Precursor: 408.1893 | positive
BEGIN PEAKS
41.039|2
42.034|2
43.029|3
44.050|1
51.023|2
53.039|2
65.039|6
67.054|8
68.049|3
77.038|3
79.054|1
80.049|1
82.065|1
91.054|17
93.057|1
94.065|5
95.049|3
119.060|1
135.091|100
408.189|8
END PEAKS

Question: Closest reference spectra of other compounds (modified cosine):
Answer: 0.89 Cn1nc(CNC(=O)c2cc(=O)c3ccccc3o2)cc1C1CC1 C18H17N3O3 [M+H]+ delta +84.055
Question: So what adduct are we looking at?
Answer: [M+H]+
Question: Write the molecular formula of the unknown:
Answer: C21H24F3N3O2
Question: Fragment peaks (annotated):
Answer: 135.091 C8H11N2+; 94.065 C6H8N+; 77.038 C6H5+; 67.054 C5H7+; 65.039 C5H5+
Question: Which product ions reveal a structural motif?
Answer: 77.038 = phenyl
Question: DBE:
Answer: 10
Question: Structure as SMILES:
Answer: Cn1nc(CN(C(=O)c2ccc(OC(F)(F)F)cc2)C2CCCC2)cc1C1CC1
Question: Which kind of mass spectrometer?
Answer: Orbitrap ID-X, MSn scans merged into one pseudo-MS2
Question: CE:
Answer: stepped or merged NCE 15/20/40/60
